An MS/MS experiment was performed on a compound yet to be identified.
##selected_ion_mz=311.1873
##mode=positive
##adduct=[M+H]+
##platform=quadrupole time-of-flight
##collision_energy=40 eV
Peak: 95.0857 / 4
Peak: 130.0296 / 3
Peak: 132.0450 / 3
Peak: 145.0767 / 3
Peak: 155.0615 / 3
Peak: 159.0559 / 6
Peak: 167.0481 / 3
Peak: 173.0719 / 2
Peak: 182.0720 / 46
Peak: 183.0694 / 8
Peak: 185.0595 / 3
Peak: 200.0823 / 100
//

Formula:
C18H22N4O
Functional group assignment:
urea; benzene ring; pyrrolidine; pyrazole
Enter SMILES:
Cn1cc(NC(=O)N2CCC3(CCC3)C2)c(-c2ccccc2)n1
